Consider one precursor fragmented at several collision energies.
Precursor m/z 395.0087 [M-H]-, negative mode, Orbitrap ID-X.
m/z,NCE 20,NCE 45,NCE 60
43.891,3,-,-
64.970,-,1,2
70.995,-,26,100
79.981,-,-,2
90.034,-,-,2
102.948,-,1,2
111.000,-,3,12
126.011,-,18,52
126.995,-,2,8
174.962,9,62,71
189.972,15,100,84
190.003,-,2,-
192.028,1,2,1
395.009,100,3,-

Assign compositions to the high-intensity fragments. 189.972 C6H5ClNO2S-. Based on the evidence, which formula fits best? C17H14ClFN2O2S2. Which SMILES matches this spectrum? O=S(=O)(NCCc1csc(-c2ccc(F)cc2)n1)c1cccc(Cl)c1.
